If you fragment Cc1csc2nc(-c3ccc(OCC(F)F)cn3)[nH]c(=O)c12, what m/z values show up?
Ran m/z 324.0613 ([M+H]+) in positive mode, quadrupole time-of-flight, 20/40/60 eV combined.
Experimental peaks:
<peaks>
[324.062,100]
[139.009,32]
[140.017,31]
[231.047,14]
[259.042,14]
[111.014,7]
[158.042,5]
[112.021,4]
[185.052,3]
[232.045,3]
[204.035,3]
[68.050,3]
[203.028,2]
</peaks>
CCS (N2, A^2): 170.3
